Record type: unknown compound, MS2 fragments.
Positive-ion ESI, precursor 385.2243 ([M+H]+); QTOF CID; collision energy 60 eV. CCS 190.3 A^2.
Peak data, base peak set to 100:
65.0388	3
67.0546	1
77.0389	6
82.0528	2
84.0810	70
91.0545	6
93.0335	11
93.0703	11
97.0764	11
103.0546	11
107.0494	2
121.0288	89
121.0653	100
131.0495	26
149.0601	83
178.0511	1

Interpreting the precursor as [M+H]+ gives M = 385.2243 - 1.0073, i.e. 384.2170 Da.
Filtering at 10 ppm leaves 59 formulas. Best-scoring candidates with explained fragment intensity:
C14H28N10OS +0.5 ppm, 100%
C18H29FN4O4 -0.7 ppm, 100%
C19H33N2O4P -2.0 ppm, 100%
C21H28N4O3 +2.3 ppm, 100%
Candidate C21H28N4O3 preferred (+2.3 ppm, RDBE 10); candidates such as C14H28N10OS achieve the same coverage only with more heteroatom kinds.
With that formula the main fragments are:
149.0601 C9H9O2+, loss of C12H20N4O
131.0495 C9H7O+, loss of C12H22N4O2
121.0653 C8H9O+, loss of C13H20N4O2
121.0288 C7H5O2+, loss of C14H24N4O
103.0546 C8H7+, loss of C13H22N4O3
97.0764 C5H9N2+, loss of C16H20N2O3
93.0703 C7H9+, loss of C14H20N4O3
93.0335 C6H5O+, loss of C15H24N4O2
84.0810 C5H10N+, loss of C16H19N3O3; tetrahydropyridinium (piperidine type)
Cleaved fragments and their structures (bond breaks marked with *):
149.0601 *C(=O)c1ccccc1OCC
121.0653 *c1ccccc1OCC
121.0288 *Oc1ccccc1C(*)=O
97.0764 *n1ccnc1CC
The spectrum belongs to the C21H28N4O3 compound CCOc1ccccc1C(=O)NCC(=O)N1CCCC(n2ccnc2CC)C1.
